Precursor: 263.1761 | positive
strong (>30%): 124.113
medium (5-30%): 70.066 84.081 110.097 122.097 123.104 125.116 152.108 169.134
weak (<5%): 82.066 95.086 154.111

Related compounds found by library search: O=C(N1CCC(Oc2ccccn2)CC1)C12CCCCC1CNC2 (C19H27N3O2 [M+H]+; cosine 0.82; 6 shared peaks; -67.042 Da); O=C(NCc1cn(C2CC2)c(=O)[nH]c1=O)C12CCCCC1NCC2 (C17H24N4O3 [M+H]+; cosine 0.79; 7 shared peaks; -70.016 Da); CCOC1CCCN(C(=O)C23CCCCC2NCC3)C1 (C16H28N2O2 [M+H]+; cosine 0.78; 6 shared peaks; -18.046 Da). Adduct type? [M+H]+. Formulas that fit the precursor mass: C8H22N8S (0.0 ppm), C15H22N2O2 (+2.7 ppm), C13H27O3P (-3.7 ppm), C10H23ClN6 (+5.9 ppm); 7 CHNOPSFCl formulas within 10 ppm. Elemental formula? C15H22N2O2. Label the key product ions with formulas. 169.134 C9H17N2O+; 152.108 C9H14NO+; 124.113 C8H14N+; 123.104 C8H13N+; 122.097 C8H12N+; 110.097 C7H12N+; 84.081 C5H10N+; 70.066 C4H8N+. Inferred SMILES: CC(C)(CN1CCC(C(N)=O)C1)Oc1ccccc1. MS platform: Bruker timsTOF Pro 2. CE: 40 eV. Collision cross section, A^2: 162.6.
